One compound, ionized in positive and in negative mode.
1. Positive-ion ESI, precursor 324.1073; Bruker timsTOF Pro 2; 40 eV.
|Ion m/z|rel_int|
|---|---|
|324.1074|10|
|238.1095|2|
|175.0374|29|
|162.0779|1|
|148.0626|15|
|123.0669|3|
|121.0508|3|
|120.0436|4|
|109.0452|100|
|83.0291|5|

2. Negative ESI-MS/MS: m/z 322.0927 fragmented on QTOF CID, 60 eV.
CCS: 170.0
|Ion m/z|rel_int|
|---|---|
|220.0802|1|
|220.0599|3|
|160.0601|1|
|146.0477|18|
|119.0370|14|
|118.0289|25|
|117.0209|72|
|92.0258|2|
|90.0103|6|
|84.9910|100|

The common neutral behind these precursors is 323.1000 from 324.1073 as [M+H]+, 323.1000 from 322.0927 as [M-H]-.
FORMULA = C14H12F3N5O
FRAGMENTS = from the [M-H]- precursor, 146.0477 C6H4N5-; 117.0209 C5HN4-; 84.9910 CF3O-
SMILES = CN(Cc1ccccc1OC(F)(F)F)c1ncnc2nc[nH]c12
